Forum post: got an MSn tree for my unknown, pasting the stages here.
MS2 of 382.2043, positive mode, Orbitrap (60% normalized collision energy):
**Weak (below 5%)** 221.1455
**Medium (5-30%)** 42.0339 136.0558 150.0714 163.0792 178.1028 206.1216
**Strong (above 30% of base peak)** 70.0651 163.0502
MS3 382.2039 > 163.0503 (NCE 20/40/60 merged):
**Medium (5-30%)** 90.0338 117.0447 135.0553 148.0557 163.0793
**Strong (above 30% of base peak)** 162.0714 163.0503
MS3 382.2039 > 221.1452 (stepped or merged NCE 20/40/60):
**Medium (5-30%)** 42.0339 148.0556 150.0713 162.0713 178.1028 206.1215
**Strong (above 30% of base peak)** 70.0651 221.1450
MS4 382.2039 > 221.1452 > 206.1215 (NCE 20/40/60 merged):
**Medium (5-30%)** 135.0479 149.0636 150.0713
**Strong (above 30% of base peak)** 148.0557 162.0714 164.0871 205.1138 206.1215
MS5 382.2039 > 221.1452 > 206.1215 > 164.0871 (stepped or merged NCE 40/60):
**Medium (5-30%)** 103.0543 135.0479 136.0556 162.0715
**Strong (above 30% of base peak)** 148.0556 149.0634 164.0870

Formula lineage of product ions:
C21H25FN5O+ -(C8H7N3O)-> C13H18FN2+ -(CH3)-> C12H15FN2+ -(C2H4N)-> C10H11FN+
1. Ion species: [M+H]+
2. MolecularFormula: C21H24FN5O
3. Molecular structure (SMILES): CC(NC(=O)c1cn2ccccc2n1)c1cc(F)ccc1N1CCN(C)CC1
